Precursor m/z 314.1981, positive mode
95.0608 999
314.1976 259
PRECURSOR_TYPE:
[M+H]+
Possible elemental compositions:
C17H23N5O (+1.8 ppm), C13H28FNO6 (+2.4 ppm), C17H31NS2 (+3.3 ppm), C16H28ClN3O (-4.0 ppm), C12H29FN3O3P (-7.1 ppm); 17 CHNOPSFCl formulas within 10 ppm
Give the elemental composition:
C17H23N5O
Major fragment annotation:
95.0608 C5H7N2+
Q: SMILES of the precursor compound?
CCN1C(=O)CC(CNCc2ccnn2C)C1c1cccnc1
Which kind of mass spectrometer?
Bruker timsTOF Pro 2
Which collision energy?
20 eV
CCS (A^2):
173.1
